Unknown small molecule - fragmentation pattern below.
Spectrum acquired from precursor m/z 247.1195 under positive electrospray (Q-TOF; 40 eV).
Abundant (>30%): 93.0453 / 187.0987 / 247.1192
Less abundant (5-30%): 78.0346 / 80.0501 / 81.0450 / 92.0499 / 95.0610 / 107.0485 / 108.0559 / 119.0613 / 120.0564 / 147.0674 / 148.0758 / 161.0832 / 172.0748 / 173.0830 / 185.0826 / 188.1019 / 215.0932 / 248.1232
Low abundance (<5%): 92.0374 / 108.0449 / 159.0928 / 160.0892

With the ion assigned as [M+H]+, the free molecule has mass 247.1195 - 1.0073 = 246.1122.
Candidate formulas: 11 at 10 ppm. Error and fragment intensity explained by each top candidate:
C12H14N4O2 +2.2 ppm, 94%
C9H15FN4O3 -2.4 ppm, 76%
C10H19N2O3P -4.5 ppm, 66%
C7H15ClN8 +5.7 ppm, 40%
C11H18O6 +7.7 ppm, 51%
Best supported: C12H14N4O2, mass error +2.2 ppm, RDBE 8.
Fragment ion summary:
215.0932 C11H11N4O+, loss of methanol (CH4O)
187.0987 C10H11N4+, loss of C2H4O2
185.0826 C10H9N4+, loss of C2H6O2
161.0832 C8H9N4+, loss of C4H6O2
147.0674 C7H7N4+, loss of C5H8O2
108.0559 C5H6N3+, loss of C7H9NO2
93.0453 C5H5N2+, loss of C7H10N2O2
Product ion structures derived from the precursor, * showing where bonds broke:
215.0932 *C(=O)C1CCc2nnc(-c3ccc[nH]3)n2C1
187.0987 *C1CCc2nnc(-c3ccc[nH]3)n2C1
185.0826 *C1CCc2nnc(-c3ccc[nH]3)n2C1
All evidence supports C12H14N4O2 with the connectivity COC(=O)C1CCc2nnc(-c3ccc[nH]3)n2C1.
